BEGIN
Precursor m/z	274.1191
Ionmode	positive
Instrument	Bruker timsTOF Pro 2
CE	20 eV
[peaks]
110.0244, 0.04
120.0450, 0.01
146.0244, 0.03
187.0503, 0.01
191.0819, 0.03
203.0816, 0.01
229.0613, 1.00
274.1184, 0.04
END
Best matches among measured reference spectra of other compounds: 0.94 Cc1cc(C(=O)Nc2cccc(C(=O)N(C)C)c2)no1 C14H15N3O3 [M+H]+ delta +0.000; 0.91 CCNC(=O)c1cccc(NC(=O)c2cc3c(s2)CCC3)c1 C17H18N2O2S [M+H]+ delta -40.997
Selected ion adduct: [M+H]+
Formulas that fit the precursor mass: C14H15N3O3 (+1.8 ppm), C8H17F2N3O5 (-6.6 ppm), C9H21FNO5P (-8.5 ppm); 25 CHNOPSFCl formulas within 10 ppm
What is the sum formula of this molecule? C14H15N3O3
Which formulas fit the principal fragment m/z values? 229.0613 C12H9N2O3+; 110.0244 C5H4NO2+
What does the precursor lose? C2H7N (dimethylamine or ethylamine) to 229.0613
Number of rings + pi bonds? 9
Tentative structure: c1(C)cc(C(=O)Nc2cccc(C(=O)NCC)c2)no1
So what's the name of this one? N-[3-(ethylcarbamoyl)phenyl]-5-methyl-1,2-oxazole-3-carboxamide
